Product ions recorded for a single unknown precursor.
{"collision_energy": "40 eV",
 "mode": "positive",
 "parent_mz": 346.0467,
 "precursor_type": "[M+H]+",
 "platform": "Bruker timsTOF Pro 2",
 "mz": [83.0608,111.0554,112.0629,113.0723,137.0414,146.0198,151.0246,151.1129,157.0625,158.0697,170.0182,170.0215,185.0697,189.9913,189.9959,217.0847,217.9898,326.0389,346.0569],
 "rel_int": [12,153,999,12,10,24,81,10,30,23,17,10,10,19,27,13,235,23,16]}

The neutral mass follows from [M+H]+ as 346.0467 - 1.0073 = 345.0394 Da.
formula_candidates=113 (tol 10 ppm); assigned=C13H10F3N3O3S; error=-0.2 ppm; rdbe=9
Breaking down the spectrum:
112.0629 C5H8N2O+, loss of C8H3F3NO2S
111.0554 C5H7N2O+, loss of C8H4F3NO2S
Product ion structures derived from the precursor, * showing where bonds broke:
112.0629 *Cc1noc(CC)n1
111.0554 *Cc1noc(CC)n1
Hit: 4-[(5-ethyl-1,2,4-oxadiazol-3-yl)methanesulfonyl]-2-(trifluoromethyl)benzonitrile, C13H10F3N3O3S, n1c(CS(=O)(=O)c2ccc(C#N)c(C(F)(F)F)c2)noc1CC
